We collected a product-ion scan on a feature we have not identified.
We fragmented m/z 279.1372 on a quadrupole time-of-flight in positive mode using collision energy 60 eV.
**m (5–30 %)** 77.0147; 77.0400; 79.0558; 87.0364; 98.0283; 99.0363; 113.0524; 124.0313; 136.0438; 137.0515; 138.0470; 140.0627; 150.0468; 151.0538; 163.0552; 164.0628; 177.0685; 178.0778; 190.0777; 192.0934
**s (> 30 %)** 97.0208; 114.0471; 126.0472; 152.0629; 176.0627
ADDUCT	[M+H]+
NEUTRAL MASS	278.1291
FRAGMENTS	176.0627 C9H7FN3+, 164.0628 C8H7FN3+, 152.0629 C7H7FN3+, 137.0515 C7H6FN2+, 126.0472 C5H5FN3+, 114.0471 C4H5FN3+, 99.0363 C4H4FN2+, 97.0208 C4H2FN2+
FORMULA	C12H15FN6O
GROUPS	alcohol; aniline nitrogen; piperidine; pyrimidine; aryl fluoride
SMILES	OC1(Cn2ccnn2)CCCN(c2ncc(F)cn2)C1
